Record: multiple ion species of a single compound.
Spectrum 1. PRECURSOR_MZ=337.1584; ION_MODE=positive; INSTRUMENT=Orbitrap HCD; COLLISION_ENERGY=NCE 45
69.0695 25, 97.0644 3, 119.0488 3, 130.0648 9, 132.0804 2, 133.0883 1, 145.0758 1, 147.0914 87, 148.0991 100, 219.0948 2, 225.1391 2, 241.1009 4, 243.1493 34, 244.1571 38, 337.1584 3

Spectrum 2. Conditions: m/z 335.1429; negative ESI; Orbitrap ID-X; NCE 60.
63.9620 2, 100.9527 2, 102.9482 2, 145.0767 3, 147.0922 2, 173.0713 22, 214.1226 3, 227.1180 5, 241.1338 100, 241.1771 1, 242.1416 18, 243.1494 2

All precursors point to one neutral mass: 336.1511 from 337.1584 as [M+H]+, 336.1502 from 335.1429 as [M-H]-.
Based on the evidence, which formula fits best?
C17H24N2O3S
Which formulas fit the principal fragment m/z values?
from the [M+H]+ precursor, 244.1571 C15H20N2O+, 243.1493 C15H19N2O+, 148.0991 C9H12N2+, 147.0914 C9H11N2+, 69.0695 C5H9+
Q: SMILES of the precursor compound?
CCS(=O)(=O)N1CCCc2ccc(NC(=O)C3CCCC3)cc21
